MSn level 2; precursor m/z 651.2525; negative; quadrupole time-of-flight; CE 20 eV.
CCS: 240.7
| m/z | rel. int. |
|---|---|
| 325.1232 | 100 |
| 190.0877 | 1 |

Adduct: [2M-H]-
Formula: C15H22N2O4S
Groups: sulfone; phenol; urea; benzene ring
Smiles: CC(CCc1ccc(O)cc1)NC(=O)N1CCS(=O)(=O)CC1
